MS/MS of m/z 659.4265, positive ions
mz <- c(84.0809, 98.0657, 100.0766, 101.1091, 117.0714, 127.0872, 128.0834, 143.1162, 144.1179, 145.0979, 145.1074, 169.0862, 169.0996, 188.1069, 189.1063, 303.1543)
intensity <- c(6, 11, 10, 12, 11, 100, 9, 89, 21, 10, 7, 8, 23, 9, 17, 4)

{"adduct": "[2M+H]+", "formula": "C19H27N3O2", "name": "4-acetyl-N-{[1-(2-methylphenyl)cyclopropyl]methyl}-1,4-diazepane-1-carboxamide", "smiles": "CC(=O)N1CCCN(C(=O)NCC2(c3ccccc3C)CC2)CC1", "instrument": "Bruker timsTOF Pro 2", "collision_energy": "60 eV", "ccs": "253.6"}
